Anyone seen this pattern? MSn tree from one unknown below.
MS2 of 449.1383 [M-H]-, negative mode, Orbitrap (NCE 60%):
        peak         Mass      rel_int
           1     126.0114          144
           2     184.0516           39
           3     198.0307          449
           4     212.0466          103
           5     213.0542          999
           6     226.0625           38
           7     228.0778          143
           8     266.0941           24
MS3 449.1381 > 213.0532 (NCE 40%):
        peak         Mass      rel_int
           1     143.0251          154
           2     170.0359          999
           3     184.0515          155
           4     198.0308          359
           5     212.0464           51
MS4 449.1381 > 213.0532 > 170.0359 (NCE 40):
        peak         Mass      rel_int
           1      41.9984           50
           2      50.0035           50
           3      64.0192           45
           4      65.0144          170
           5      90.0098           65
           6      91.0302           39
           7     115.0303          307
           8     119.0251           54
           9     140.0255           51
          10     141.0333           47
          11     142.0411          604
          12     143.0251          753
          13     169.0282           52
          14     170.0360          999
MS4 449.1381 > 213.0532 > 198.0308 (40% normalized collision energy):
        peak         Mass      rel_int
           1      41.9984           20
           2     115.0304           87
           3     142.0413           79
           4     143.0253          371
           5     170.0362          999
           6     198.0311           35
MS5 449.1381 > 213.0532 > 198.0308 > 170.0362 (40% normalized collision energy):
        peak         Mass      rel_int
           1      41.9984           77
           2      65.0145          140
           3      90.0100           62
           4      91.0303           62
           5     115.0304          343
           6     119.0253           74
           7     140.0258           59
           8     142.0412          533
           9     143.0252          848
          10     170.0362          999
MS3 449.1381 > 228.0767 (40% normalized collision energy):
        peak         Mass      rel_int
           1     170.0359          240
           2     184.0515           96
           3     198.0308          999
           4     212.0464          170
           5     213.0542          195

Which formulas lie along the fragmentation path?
C24H22ClN4O3- -(C12H12ClNO)-> C12H10N3O2-
Give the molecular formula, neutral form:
C24H23ClN4O3
Identify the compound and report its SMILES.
COc1cc2ncc(C#N)c(N3CCC(C(=O)Nc4cccc(Cl)c4)CC3)c2cc1OC
Library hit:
N-(3-CHLOROPHENYL)-1-(3-CYANO-6,7-DIMETHOXYQUINOLIN-4-YL)PIPERIDINE-4-CARBOXAMIDE
